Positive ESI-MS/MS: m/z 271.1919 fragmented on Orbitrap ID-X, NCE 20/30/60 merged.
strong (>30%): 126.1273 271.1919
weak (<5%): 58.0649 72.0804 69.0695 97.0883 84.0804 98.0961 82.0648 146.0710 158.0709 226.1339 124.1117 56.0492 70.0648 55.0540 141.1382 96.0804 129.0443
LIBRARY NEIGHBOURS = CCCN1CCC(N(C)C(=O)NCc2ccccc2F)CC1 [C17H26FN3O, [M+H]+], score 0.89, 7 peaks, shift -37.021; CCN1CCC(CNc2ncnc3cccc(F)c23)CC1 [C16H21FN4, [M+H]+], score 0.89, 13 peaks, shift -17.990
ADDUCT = [M+H]+
NEUTRAL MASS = 270.1844
FORMULA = C16H22N4
PRECURSOR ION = C16H23N4+
FRAGMENTS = 126.1273 C8H16N+; 72.0804 C4H10N+; 58.0649 C3H8N+
DIAGNOSTIC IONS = 84.0804 = tetrahydropyridinium (piperidine type)
SMILES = CCN1CCC(CNc2ncnc3ccccc23)CC1
